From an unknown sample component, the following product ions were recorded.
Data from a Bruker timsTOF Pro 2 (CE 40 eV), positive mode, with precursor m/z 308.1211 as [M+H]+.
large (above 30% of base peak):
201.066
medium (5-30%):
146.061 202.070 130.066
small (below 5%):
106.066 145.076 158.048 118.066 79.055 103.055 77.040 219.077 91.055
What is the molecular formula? C15H15F2N3O2. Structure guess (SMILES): Cc1ccc(-n2[nH]c(C(=O)NC3CC3C(F)F)cc2=O)cc1.
